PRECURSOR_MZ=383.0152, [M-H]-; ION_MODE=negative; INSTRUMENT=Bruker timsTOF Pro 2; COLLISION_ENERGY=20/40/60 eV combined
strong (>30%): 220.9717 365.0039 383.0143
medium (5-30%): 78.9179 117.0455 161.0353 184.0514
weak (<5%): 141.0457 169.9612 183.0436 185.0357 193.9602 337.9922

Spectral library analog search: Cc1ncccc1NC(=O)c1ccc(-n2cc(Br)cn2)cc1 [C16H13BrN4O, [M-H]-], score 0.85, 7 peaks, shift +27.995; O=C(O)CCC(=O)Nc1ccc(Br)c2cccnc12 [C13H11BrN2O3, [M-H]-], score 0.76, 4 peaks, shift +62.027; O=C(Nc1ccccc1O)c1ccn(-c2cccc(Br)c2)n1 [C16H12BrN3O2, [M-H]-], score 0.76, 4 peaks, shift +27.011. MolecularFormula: C17H13BrN4O2. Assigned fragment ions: 365.0039 C17H10BrN4O-, 220.9717 C9H6BrN2-, 78.9179 Br-. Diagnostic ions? 78.9179 = bromide. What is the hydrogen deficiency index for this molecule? 13. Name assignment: 1-(3-bromophenyl)-N-(2-carbamoylphenyl)-1H-pyrazole-4-carboxamide. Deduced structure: c1(-n2cc(C(=O)Nc3ccccc3C(N)=O)cn2)cccc(Br)c1.
